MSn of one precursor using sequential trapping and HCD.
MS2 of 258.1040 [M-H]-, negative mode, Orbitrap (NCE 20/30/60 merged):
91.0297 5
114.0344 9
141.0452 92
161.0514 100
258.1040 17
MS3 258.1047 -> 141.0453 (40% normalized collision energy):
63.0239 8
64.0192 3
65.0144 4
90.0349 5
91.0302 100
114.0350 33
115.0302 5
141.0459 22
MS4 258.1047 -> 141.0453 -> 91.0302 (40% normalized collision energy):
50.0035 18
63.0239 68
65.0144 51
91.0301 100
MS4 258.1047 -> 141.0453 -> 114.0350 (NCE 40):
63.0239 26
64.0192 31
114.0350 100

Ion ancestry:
C14H13FN3O- -(C5H8FNO)-> C9H5N2- -(C4H2)-> C5H3N2-
C14H13FN3O- -(C5H8FNO)-> C9H5N2- -(CHN)-> C8H4N-
1. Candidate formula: C14H14FN3O
2. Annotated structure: c1cc(-c2ccc(F)c(C(=O)NCC3CC3)c2)[nH]n1
